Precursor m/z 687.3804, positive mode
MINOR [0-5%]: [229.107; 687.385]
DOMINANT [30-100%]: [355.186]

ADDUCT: [2M+Na]+
FORMULA: C16H24N6O2
SMILES: CC(C)(C)c1nc(CN2CCCC(c3cc(C(N)=O)[nH]n3)C2)no1
INSTRUMENT: Bruker timsTOF Pro 2
COLLISION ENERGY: 20 eV
CCS: 256.4
